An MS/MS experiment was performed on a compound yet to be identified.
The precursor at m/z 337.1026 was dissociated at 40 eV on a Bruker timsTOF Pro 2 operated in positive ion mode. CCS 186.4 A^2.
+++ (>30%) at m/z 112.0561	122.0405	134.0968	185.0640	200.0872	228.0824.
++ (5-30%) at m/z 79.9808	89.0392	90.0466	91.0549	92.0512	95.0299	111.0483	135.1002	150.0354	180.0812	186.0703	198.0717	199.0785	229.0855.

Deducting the [M+H]+ adduct from the precursor gives 337.1026 - 1.0073 = 336.0953 Da.
formula_candidates=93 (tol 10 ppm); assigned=C16H17FN2O3S; error=+2.8 ppm; rdbe=9
Main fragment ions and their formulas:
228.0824 C14H11FNO+, loss of C2H7NO2S
200.0872 C13H11FN+, loss of C3H7NO3S
198.0717 C13H9FN+, loss of C3H9NO3S
180.0812 C13H10N+, loss of C3H8FNO3S
150.0354 C8H5FNO+, loss of C8H13NO2S
122.0405 C7H5FN+, loss of C9H13NO3S
112.0561 C6H7FN+, loss of C10H11NO3S
Each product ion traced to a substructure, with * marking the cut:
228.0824 *c1ccc(CC(=O)Nc2cccc(F)c2)cc1
150.0354 *CC(=O)Nc1cccc(F)c1
112.0561 *Nc1cccc(F)c1
Note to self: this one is CCNS(=O)(=O)c1ccc(CC(=O)Nc2cccc(F)c2)cc1, C16H17FN2O3S.
